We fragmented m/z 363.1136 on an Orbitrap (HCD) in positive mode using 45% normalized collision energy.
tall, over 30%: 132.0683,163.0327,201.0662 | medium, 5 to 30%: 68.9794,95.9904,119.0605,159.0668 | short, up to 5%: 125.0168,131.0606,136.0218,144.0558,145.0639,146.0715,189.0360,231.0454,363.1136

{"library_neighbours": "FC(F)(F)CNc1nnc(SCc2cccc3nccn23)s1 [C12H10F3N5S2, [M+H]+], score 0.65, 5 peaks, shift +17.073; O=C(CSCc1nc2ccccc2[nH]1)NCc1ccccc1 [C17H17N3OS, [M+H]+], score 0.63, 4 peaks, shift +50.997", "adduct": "[M+H]+", "formula": "C17H14N8S", "fragments": "163.0327 C8H7N2S+, 132.0683 C8H8N2+, 119.0605 C7H7N2+", "groups": "benzene ring, pyrazole", "name": "c-Met inhibitor 1", "smiles": "Cn1cc(-c2ccc3nnc(Sc4ccc5nn(C)cc5c4)n3n2)cn1"}
